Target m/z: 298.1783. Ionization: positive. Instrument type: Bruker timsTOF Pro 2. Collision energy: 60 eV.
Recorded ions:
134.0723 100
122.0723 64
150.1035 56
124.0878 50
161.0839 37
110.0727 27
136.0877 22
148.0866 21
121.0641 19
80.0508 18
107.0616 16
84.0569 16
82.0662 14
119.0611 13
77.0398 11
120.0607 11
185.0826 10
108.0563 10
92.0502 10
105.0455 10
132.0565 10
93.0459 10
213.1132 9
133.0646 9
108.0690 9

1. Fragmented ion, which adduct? [M+H]+
2. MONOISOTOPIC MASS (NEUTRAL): 297.1702
3. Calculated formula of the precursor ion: C15H20N7+
4. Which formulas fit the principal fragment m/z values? 150.1035 C8H12N3+; 134.0723 C7H8N3+; 122.0723 C6H8N3+
5. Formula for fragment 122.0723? C6H8N3+
6. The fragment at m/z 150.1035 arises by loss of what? C7H8N4
7. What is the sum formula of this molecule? C15H19N7
8. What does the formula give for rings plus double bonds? 10
9. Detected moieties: aniline nitrogen; nitrile; piperidine
10. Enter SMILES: Cc1nnc(N2CCC(c3nncn3C)CC2)c(C#N)c1C
